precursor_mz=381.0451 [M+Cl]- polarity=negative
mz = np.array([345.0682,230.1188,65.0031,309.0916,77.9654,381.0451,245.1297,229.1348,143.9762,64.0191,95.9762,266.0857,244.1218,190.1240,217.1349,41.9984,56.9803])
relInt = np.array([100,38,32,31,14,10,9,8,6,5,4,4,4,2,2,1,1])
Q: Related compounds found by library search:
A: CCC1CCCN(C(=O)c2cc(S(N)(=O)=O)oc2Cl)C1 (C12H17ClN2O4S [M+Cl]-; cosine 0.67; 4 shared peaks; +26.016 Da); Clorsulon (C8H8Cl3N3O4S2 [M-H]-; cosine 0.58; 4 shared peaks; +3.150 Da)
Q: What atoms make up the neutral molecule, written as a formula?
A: C14H19ClN2O4S
Q: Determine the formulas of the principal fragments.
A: 345.0682 C14H18ClN2O4S-, 309.0916 C14H17N2O4S-, 230.1188 C14H16NO2-, 77.9654 NO2S-, 65.0031 C4HO-
Q: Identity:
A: N-(1-{bicyclo[2.2.1]heptan-2-yl}ethyl)-5-chloro-4-sulfamoylfuran-2-carboxamide
Q: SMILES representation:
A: CC(NC(=O)c1cc(S(N)(=O)=O)c(Cl)o1)C1CC2CCC1C2
Q: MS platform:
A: Orbitrap ID-X, MSn scans merged into one pseudo-MS2
Q: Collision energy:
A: merged NCE 15/20/40/60
